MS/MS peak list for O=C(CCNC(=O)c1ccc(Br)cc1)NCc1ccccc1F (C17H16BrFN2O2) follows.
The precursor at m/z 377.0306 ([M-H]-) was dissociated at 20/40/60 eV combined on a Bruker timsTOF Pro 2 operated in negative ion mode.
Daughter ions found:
197.9563; 1.00 [C7H5BrNO-]
377.0313; 0.81 [C17H15BrFN2O2-]
102.0348; 0.10 [C7H4N-]
178.0670; 0.08 [C10H9FNO-]
144.0457; 0.06 [C9H6NO-]
158.0597; 0.05 [C10H8NO-]
146.0615; 0.05 [C9H8NO-]
95.0304; 0.03 [C6H4F-]
250.9824; 0.02 [C10H8BrN2O-]
